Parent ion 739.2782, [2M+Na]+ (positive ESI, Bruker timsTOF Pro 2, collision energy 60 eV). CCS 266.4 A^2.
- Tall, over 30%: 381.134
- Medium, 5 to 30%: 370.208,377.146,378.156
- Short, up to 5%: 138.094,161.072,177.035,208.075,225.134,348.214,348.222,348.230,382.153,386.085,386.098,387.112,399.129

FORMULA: C18H19FN4O3
PRECURSOR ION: C36H38F2N8NaO6+
SMILES: COC1CN(C(=O)c2oc3ccc(F)cc3c2C)CC1c1cn(C)nn1
